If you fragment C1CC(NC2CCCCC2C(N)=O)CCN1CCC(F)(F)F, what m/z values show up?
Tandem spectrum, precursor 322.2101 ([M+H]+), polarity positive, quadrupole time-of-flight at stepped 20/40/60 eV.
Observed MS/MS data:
124.0375 (6), 126.0531 (4), 152.0690 (23), 178.0847 (10), 180.1006 (83), 305.1847 (6), 322.2109 (100)
